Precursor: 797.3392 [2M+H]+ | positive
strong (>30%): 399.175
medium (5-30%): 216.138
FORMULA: C22H26N2O3S
FRAGMENTS: 216.138 C14H18NO+
SMILES: C1Cc2ccc(NC(=O)C3(C)CCN(Cc4ccccc4)CC3)cc2S1(=O)=O
NAME: 1-benzyl-N-(1,1-dioxo-2,3-dihydro-1lambda6-benzothiophen-6-yl)-4-methylpiperidine-4-carboxamide
INSTRUMENT: Bruker timsTOF Pro 2
COLLISION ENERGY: stepped 20/40/60 eV
CCS: 271.4
